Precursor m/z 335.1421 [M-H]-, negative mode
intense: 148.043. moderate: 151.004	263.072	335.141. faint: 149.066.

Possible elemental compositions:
C12H24F4N2O2S (-0.3 ppm), C17H24N2O3S (-4.1 ppm), C17H21F5O (-5.6 ppm), C12H21F5N2O3 (+6.4 ppm); 53 CHNOPSFCl formulas within 10 ppm
Molecular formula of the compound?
C17H24N2O3S
Assign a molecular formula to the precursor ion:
C17H23N2O3S-
Major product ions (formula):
148.043 C5H10NO2S-
Seeing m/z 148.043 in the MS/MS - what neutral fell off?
C12H13NO
Write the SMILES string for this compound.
Cc1ccccc1C(NC(=O)N1CCCS(=O)(=O)CC1)C1CC1
Which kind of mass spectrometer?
Bruker timsTOF Pro 2
Collision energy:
20 eV
Collision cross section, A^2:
189.0
